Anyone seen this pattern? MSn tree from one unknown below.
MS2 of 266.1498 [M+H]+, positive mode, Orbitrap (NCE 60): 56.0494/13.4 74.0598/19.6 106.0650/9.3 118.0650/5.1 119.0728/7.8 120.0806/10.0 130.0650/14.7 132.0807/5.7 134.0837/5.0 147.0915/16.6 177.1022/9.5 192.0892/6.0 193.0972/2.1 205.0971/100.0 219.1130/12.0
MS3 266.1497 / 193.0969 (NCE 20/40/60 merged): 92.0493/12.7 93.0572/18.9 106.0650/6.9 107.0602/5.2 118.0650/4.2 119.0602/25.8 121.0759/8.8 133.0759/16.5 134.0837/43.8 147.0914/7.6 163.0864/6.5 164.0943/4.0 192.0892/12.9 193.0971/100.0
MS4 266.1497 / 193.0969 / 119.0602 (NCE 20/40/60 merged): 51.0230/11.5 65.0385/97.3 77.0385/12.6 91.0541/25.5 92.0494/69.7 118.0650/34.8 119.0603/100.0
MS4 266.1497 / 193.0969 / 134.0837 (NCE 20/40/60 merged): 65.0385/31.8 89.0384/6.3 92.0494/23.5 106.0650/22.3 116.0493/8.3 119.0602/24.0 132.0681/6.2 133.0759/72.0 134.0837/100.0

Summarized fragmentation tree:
C13H20N3O3+, minus C3H7NO gives C10H13N2O2+, minus C3H6O2 gives C7H7N2+
C13H20N3O3+, minus C3H7NO gives C10H13N2O2+, minus C2H3O2 gives C8H10N2+
Question: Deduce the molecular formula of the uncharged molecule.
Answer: C13H19N3O3
Question: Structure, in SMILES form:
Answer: N1(c2ccc(NCC(O)CN)cc2)CCOCC1=O
